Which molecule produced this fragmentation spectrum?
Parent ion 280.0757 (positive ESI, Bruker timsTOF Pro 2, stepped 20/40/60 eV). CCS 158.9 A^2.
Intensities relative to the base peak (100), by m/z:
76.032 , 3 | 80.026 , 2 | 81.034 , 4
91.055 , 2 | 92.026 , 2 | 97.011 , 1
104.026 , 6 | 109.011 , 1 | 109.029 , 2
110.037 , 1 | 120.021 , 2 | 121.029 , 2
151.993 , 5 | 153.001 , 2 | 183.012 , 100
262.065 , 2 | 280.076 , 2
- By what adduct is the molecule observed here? [M+H]+
- Predicted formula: C12H13N3O3S
- Candidate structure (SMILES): Cn1ccc(NC(=O)c2ccccc2S(C)(=O)=O)n1
